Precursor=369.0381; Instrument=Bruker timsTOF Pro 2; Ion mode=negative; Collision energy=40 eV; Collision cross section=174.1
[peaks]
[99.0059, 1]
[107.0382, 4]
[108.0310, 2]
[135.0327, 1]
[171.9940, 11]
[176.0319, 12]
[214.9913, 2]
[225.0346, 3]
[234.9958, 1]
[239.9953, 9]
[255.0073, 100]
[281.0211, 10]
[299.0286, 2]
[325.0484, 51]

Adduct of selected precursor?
[M-H]-
What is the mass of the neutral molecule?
370.0446
Proposed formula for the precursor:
C12H12F3N2O6S-
Which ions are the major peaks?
325.0484 C11H12F3N2O4S-, 281.0211 C9H8F3N2O3S-, 255.0073 C9H7N2O5S-, 107.0382 C6H5NO-
Note: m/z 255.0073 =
C9H7N2O5S-
Annotated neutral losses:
CO2 (carbon dioxide) to 325.0484
Deduce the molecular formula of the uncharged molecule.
C12H13F3N2O6S
What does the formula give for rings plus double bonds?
6
Which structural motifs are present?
carboxylic acid; sulfonamide; pyridine; morpholine; trifluoromethyl
Proposed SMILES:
OC(=O)C1CN(S(=O)(=O)c2ccc(OCC(F)(F)F)nc2)CCO1
